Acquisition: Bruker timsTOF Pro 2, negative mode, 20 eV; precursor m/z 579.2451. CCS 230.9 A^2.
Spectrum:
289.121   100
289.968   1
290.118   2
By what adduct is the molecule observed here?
[2M-H]-
Elemental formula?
C15H18N2O4
